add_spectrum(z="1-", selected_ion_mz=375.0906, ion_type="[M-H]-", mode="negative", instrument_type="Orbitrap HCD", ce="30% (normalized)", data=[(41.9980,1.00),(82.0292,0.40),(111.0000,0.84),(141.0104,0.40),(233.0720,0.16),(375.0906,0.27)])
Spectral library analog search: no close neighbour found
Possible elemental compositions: C12H20N6O4S2 (-2.3 ppm), C11H19ClF6N2O3 (-2.6 ppm), C19H18ClFN2O3 (-3.0 ppm), C12H17FN6O5S (+3.6 ppm); 74 CHNOPSFCl formulas within 5 ppm
Candidate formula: C19H18ClFN2O3
Ion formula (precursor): C19H17ClFN2O3-
Which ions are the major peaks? 82.0292 C4H4NO-, 41.9980 CNO-
Translate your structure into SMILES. COc1ccc(Cl)cc1C(=O)NCC1CC(=O)N(c2ccc(F)cc2)C1
